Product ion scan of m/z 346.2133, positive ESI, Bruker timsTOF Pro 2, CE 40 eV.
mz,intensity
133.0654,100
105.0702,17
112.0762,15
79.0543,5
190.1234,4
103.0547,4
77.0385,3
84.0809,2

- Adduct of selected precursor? [M+H]+
- Neutral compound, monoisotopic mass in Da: 345.2052
- Fragment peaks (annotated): 190.1234 C12H16NO+; 133.0654 C9H9O+; 112.0762 C6H10NO+; 105.0702 C8H9+; 79.0543 C6H7+
- Ion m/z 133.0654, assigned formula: C9H9O+
- Which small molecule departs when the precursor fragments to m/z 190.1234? C7H12N2O2
- Which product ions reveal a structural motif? 84.0809 = tetrahydropyridinium (piperidine type), 77.0385 = phenyl
- Candidate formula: C19H27N3O3
- Unsaturation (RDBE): 8
- Elucidated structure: CCc1ccc(C(=O)NC(C)CNC(=O)C2CCCC(=O)N2C)cc1
